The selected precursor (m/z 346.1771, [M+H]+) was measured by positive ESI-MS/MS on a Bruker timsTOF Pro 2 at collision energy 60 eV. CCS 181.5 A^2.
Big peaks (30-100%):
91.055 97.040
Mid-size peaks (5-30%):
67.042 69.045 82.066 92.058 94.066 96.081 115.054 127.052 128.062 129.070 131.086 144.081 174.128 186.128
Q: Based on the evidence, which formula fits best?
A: C18H23N3O4
Q: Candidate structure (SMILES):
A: Cc1noc(COCC(=O)N2CCCC(CO)(c3ccccc3)C2)n1
